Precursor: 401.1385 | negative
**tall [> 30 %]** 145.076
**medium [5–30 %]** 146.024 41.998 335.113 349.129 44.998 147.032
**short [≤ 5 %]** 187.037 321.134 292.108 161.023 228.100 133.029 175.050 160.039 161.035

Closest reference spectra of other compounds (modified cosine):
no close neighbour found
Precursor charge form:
[M+Cl]-
Which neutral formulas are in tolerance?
C20H22N4O3 (-0.3 ppm), C11H24FN8O3P (-0.6 ppm), C15H25F3N4OS (-2.8 ppm); 32 CHNOPSFCl formulas within 5 ppm
Assigned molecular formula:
C20H22N4O3
Formula, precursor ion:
C20H22ClN4O3-
Which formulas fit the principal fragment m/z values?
349.129 C19H17N4O3-; 335.113 C18H15N4O3-; 321.134 C18H17N4O2-; 41.998 CNO-
Substructure-indicative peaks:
41.998 = cyanate
Which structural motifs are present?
methoxy; aniline nitrogen; benzene ring
Compound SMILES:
COc1ccc(Cc2n[nH]c(Nc3cc(C)cc(C)c3)nc2=O)cc1OC
Instrument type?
Orbitrap ID-X
Energy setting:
NCE 60
